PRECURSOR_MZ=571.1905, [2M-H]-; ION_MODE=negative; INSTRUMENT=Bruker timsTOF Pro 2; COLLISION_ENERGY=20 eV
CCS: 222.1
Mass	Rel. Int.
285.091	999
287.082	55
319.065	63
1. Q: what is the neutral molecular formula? C12H18N2O4S
2. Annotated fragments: 285.091 C12H17N2O4S-
3. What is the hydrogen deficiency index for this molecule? 5
